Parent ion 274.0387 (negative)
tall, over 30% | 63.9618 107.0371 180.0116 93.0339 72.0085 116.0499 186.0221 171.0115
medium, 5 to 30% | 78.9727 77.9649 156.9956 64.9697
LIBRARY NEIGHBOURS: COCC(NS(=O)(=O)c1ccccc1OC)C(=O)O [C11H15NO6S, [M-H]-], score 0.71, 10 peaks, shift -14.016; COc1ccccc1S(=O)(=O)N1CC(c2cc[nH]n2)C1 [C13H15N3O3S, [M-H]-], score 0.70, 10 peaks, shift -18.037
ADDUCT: [M-H]-
FORMULA: C10H13NO6S
SMILES: COc1ccccc1S(=O)(=O)NC(CO)C(=O)O
NAME: (2R)-3-hydroxy-2-(2-methoxybenzenesulfonamido)propanoic acid
INSTRUMENT: Orbitrap ID-X
COLLISION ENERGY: 60% (normalized)
